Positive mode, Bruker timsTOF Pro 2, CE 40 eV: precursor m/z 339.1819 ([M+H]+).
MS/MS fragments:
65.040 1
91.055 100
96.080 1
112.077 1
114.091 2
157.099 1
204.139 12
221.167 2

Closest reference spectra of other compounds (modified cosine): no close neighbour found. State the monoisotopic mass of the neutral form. 338.1743. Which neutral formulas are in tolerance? C16H31FO2S2 (-1.0 ppm), C19H22N4O2 (+1.0 ppm), C19H30OS2 (+2.4 ppm), C15H30O6S (-5.0 ppm); 39 CHNOPSFCl formulas within 10 ppm. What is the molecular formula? C19H22N4O2. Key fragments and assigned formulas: 204.139 C13H18NO+; 91.055 C7H7+. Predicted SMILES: C1C(NC(=O)c2cc(C#N)c[nH]2)C(CO)CCN1Cc1ccccc1. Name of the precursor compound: N-[1-benzyl-4-(hydroxymethyl)piperidin-3-yl]-4-cyano-1H-pyrrole-2-carboxamide.
